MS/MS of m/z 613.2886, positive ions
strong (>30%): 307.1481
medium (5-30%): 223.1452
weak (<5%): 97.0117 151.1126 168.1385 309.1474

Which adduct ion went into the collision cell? [2M+H]+
Determine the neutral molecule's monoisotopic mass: 306.1402
Candidate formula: C16H22N2O2S
Can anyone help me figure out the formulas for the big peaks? 223.1452 C12H19N2O2+; 151.1126 C10H15O+; 97.0117 C5H5S+
Can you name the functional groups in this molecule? urea; thiophene
Any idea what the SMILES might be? O=C(NCc1cccs1)NC1C2CCOC2C12CCCC2
MS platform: Bruker timsTOF Pro 2
Which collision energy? 40 eV
Collision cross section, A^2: 247.4
